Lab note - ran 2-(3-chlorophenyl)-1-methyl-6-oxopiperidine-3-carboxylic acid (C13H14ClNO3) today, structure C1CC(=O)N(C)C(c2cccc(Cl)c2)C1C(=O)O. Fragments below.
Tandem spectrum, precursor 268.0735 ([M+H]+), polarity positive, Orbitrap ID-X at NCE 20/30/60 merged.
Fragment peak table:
BIG PEAKS (over 30%): 58.029 [C2H4NO+]; 177.010 [C10H6ClO+]; 191.026 [C11H8ClO+]; 219.021 [C12H8ClO2+]; 268.073 [C13H15ClNO3+]
MID-SIZE PEAKS (5 to 30%): 128.062 [C10H8+]; 149.015 [C9H6Cl+]; 250.063 [C13H13ClNO2+]
